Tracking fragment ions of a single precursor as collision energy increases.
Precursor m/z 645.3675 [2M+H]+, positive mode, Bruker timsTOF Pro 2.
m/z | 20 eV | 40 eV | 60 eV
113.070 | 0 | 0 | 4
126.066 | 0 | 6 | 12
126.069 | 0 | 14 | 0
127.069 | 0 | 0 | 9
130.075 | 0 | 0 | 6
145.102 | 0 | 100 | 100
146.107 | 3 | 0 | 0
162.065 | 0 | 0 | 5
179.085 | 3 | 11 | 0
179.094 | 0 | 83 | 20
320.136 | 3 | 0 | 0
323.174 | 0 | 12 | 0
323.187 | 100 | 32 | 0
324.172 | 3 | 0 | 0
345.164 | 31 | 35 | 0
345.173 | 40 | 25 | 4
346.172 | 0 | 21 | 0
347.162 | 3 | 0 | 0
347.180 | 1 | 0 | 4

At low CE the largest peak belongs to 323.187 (C19H23N4O+); by high CE, 145.102 (C11H13+) is largest.
Question: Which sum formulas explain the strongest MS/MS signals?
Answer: 323.187 C19H23N4O+; 179.094 C8H11N4O+; 145.102 C11H13+; 126.066 C5H8N3O+
Question: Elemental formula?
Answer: C19H22N4O
Question: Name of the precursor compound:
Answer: 1-(2-cyanoethyl)-5-methyl-N-(2-methyl-1,2,3,4-tetrahydronaphthalen-1-yl)-1H-pyrazole-4-carboxamide
Question: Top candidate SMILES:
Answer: Cc1c(C(=O)NC2c3ccccc3CCC2C)cnn1CCC#N
